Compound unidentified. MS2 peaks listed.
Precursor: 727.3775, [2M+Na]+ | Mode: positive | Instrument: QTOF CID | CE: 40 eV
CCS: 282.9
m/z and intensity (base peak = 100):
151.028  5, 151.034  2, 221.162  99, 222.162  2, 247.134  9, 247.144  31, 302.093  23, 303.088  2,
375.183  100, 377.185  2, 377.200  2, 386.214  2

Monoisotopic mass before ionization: 352.1933. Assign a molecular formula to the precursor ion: C34H56N8NaO4S2+. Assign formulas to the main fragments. 375.183 C17H28N4NaO2S+, 221.162 C11H22N2NaO+. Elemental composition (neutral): C17H28N4O2S. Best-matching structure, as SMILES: CCN(CC)C(=O)C1(NC(=O)Nc2nc(C)c(C)s2)CCCCC1.
